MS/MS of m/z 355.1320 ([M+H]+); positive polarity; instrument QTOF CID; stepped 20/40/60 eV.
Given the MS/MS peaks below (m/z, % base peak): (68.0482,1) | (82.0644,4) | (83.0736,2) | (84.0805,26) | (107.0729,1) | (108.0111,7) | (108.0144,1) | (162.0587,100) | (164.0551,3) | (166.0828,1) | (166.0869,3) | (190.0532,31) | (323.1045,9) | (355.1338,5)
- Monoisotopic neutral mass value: 354.1249
- Precursor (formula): C16H23N2O5S+
- What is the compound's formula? C16H22N2O5S
- Count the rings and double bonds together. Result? 7
- Groups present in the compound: ester, amide, methoxy, sulfonamide, benzene ring, piperidine
- What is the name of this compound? methyl 3-(1-methanesulfonylpiperidine-4-amido)-2-methylbenzoate
- Structure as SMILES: COC(=O)c1cccc(NC(=O)C2CCN(S(C)(=O)=O)CC2)c1C
